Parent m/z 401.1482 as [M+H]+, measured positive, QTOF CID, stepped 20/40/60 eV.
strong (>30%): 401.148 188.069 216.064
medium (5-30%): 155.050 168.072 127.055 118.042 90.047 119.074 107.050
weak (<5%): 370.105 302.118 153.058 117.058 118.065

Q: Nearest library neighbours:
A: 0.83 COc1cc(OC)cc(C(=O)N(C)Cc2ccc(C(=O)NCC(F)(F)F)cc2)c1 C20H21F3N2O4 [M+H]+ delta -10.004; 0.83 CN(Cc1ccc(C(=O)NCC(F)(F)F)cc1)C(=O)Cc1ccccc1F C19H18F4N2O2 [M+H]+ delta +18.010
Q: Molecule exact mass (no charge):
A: 400.1399
Q: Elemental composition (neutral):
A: C22H19F3N2O2
Q: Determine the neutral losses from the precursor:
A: CH5N (methylamine) to 370.105
Q: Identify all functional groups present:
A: amide, benzene ring, trifluoromethyl
Q: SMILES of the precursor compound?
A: CN(Cc1ccc(C(=O)NCC(F)(F)F)cc1)C(=O)c1ccc2ccccc2c1
